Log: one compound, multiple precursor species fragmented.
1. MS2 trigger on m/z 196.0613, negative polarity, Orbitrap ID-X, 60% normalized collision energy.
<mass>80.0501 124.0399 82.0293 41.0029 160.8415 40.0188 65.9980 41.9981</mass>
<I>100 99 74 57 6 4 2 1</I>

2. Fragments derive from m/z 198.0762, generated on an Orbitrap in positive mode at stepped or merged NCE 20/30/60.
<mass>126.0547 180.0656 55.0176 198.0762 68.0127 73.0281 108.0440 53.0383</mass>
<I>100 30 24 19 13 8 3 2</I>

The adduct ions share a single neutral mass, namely 197.0686 from 196.0613 as [M-H]-, 197.0689 from 198.0762 as [M+H]+.
FORMULA	C9H11NO4
FRAGMENTS	from the [M-H]- precursor, 124.0399 C6H6NO2-, 82.0293 C4H4NO-, 80.0501 C5H6N-, 41.0029 C2HO-
SMILES	Cc1cc(O)cc(=O)n1CCC(=O)O
